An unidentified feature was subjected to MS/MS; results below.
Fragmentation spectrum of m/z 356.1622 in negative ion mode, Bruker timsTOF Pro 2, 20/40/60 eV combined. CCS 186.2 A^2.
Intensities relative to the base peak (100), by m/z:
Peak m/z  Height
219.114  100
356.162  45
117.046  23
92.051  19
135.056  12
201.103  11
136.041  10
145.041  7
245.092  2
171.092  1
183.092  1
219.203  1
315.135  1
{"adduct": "[M-H]-", "formula": "C19H23N3O4", "groups": "amide; benzene ring", "smiles": "c1cccc(C(=O)NCC2CCCO2)c1NC(=O)Cc1c(C)noc1C"}
